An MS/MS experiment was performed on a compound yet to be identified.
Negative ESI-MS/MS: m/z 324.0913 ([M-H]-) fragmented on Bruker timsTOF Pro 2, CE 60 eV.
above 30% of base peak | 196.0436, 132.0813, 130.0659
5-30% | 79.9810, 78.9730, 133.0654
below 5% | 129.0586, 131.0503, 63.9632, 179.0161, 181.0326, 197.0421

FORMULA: C15H19NO5S
SMILES: O=C(O)C1(O)CCCN(S(=O)(=O)c2ccc3c(c2)CCC3)C1
